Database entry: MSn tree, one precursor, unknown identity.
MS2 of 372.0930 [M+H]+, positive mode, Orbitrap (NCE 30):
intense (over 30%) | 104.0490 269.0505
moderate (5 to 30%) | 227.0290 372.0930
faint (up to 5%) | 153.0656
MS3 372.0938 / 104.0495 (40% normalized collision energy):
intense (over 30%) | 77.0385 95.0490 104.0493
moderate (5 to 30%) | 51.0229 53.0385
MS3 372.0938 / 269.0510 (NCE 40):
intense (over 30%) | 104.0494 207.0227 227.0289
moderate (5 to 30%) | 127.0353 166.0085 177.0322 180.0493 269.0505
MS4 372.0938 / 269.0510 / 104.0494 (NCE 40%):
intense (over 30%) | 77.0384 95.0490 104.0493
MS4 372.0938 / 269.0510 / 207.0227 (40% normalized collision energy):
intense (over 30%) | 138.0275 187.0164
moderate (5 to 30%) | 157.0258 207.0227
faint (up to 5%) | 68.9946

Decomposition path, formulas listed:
C17H12F6N3+, minus C10H6F6N2 gives C7H6N+
C17H12F6N3+, minus C7H5N gives C10H7F6N2+, minus C3HF6N gives C7H6N+
formula	C17H11F6N3
class	Organoheterocyclic compounds > Triazines > 1,3,5-triazines
smiles	FC(F)(F)C1(C(F)(F)F)N=C(c2ccccc2)NC(c2ccccc2)=N1
